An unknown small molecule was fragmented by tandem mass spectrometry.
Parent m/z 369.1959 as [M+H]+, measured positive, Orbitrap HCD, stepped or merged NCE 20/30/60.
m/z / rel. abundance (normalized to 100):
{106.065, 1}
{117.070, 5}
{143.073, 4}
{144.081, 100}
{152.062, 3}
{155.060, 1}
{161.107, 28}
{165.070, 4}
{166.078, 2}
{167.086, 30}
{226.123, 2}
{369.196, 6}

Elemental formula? C25H24N2O. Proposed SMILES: O=C(CC(c1ccccc1)c1ccccc1)NCCc1c[nH]c2ccccc12.
